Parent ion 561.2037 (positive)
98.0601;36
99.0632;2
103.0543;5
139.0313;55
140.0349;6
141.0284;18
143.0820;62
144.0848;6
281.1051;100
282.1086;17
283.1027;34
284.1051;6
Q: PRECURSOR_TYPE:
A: [2M+H]+
Q: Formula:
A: C14H17ClN2O2
Q: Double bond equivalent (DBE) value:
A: 7
Q: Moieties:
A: amide; lactam; benzene ring; aryl chloride
Q: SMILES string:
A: CC(NC(=O)C1CCCC(=O)N1)c1ccccc1Cl
Q: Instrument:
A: Bruker timsTOF Pro 2
Q: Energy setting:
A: 20/40/60 eV combined
Q: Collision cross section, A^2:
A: 219.8
